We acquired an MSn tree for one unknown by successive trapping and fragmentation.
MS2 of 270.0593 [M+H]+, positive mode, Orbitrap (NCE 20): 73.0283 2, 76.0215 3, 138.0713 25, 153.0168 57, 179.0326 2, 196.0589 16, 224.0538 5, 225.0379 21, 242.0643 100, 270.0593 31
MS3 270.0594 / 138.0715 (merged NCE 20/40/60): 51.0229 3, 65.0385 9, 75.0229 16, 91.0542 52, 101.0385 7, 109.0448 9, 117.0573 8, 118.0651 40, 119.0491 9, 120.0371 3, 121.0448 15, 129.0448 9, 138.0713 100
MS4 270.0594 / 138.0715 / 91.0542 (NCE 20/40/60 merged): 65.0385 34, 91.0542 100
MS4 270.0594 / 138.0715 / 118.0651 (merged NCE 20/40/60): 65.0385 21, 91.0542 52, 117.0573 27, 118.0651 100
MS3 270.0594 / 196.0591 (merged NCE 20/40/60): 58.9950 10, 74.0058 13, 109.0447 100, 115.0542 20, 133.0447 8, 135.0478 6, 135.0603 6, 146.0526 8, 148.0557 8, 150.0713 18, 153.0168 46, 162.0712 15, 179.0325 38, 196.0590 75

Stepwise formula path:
C12H13FNO3S+, minus C4H4O3S gives C8H9FN+, minus CH2FN gives C7H7+
C12H13FNO3S+, minus C4H4O3S gives C8H9FN+, minus FH gives C8H8N+
C12H13FNO3S+, minus C2H2O3 gives C10H11FNS+
formula: C12H12FNO3S
smiles: C1(Cc2ccccc2F)SCC(C(=O)O)NC1=O
